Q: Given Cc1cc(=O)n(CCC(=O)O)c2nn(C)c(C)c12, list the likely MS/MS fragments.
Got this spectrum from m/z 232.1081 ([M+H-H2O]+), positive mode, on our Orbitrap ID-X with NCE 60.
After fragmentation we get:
mz 43.0179 intensity 39 = C2H3O+, mz 55.0179 intensity 15 = C3H3O+, mz 66.0338 intensity 21, mz 108.0444 intensity 38, mz 136.0392 intensity 16, mz 160.0870 intensity 12 = C9H10N3+, mz 178.0976 intensity 100 = C9H12N3O+
